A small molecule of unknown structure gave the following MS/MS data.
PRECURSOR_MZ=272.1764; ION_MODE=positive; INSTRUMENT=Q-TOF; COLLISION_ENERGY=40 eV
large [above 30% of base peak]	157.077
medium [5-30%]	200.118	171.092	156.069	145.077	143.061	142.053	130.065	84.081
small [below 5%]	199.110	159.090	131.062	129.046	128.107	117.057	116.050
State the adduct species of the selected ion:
[M+H]+
Neutral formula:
C16H21N3O
Which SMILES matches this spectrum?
Cc1nc2ccccc2nc1CN1CCOCC1(C)C
Common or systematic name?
2-[(3,3-dimethylmorpholin-4-yl)methyl]-3-methylquinoxaline
